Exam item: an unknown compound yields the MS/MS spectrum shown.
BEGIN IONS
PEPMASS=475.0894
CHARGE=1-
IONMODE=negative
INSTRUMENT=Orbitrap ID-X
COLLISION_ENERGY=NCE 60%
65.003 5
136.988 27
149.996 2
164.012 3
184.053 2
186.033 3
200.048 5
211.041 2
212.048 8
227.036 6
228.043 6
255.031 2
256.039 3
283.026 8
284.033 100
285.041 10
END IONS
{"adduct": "[M-H]-", "formula": "C22H20O12", "np_class": "Shikimates and Phenylpropanoids; Flavonoids; Flavones", "name": "Scutellarin methylester", "smiles": "c12c(O)c(O)c(OC3OC(C(=O)OC)C(O)C(O)C3O)cc1oc(-c1ccc(O)cc1)cc2=O"}
